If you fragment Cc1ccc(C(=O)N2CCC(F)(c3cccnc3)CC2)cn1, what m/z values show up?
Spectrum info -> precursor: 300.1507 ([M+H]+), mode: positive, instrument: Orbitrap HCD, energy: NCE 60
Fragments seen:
m/z: 65.0382,67.0539,92.0490,93.0569,94.0647,110.0596,117.0568,120.0439,121.0755,122.0596,132.0803,138.0710,149.0705,159.0912
height: 0.12,0.02,0.67,0.04,0.16,0.48,0.02,1.00,0.11,0.39,0.10,0.04,0.62,0.05
